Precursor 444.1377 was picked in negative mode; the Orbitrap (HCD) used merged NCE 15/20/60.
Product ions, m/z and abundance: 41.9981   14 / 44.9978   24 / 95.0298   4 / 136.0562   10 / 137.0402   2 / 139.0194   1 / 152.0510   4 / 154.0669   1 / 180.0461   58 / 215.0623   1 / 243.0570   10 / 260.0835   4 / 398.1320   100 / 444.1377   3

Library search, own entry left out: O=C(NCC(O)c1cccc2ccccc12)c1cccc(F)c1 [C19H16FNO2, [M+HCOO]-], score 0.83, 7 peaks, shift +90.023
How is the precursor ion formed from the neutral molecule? [M+HCOO]-
Formula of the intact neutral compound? C21H19F2N3O3
Which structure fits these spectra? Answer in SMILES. c1ccc(Oc2ccc(CNC(=O)NCC(O)c3ccc(F)cc3)cc2F)cn1
